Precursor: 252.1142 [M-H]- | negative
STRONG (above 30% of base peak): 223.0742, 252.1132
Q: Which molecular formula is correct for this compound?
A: C15H15N3O
Q: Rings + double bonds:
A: 10
Q: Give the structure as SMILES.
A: CCOc1ccc2nc3cc(N)ccc3c(N)c2c1
Q: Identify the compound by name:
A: Ethacridine
Q: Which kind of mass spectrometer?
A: Orbitrap ID-X
Q: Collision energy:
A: merged NCE 15/20/60
